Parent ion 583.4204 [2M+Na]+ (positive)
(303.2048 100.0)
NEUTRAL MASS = 280.2151
FORMULA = C16H28N2O2
FRAGMENTS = 303.2048 C16H28N2NaO2+
INSTRUMENT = Bruker timsTOF Pro 2
COLLISION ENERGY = 40 eV
CCS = 240.9
